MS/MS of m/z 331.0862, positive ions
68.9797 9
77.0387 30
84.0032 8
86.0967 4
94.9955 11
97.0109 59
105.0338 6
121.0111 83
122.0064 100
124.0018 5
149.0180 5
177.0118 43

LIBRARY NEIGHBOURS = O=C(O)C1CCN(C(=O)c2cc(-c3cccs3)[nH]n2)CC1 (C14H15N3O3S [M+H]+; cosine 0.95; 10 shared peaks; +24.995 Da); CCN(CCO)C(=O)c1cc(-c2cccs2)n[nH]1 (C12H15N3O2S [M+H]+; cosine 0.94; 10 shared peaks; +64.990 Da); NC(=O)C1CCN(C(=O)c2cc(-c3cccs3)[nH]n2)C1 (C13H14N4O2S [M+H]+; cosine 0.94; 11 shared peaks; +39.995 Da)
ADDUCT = [M+H]+
FORMULA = C15H14N4O3S
PRECURSOR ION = C15H15N4O3S+
SMILES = O=C1CC(N(C(=O)c2cc(-c3cccs3)n[nH]2)C2CC2)C(=O)N1
NAME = N-cyclopropyl-N-(2,5-dioxopyrrolidin-3-yl)-3-(thiophen-2-yl)-1H-pyrazole-5-carboxamide
INSTRUMENT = Bruker timsTOF Pro 2
COLLISION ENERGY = 60 eV
CCS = 177.0
